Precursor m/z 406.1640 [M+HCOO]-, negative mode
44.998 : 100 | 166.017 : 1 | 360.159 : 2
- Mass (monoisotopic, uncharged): 361.1669
- Candidate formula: C18H24ClN5O
- Structural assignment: O=C(NCCc1cnc2c(Cl)cnn2c1)N1CC(C2CCCCC2)C1
- Instrument: Orbitrap ID-X
- CE: stepped or merged NCE 15/20/60
